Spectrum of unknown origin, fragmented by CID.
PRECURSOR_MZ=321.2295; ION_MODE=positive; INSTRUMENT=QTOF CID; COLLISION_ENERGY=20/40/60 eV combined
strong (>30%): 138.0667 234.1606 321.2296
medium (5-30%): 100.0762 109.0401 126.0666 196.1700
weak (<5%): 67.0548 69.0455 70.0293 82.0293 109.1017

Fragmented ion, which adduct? [M+H]+. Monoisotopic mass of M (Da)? 320.2212. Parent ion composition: C17H29N4O2+. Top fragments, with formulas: 234.1606 C13H20N3O+, 196.1700 C12H22NO+, 138.0667 C6H8N3O+, 109.0401 C5H5N2O+, 100.0762 C5H10NO+. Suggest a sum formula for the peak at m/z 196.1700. C12H22NO+. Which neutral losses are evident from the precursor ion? C4H9NO (morpholine) to 234.1606. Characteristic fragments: 100.0762 = methylene-morpholinium. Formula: C17H28N4O2. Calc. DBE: 6. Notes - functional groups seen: methoxy, tertiary amine, aniline nitrogen, morpholine, pyrimidine. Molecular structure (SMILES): COc1ccnc(NCC2(CN3CCOCC3)CCCCC2)n1. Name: 4-methoxy-N-({1-[(morpholin-4-yl)methyl]cyclohexyl}methyl)pyrimidin-2-amine.
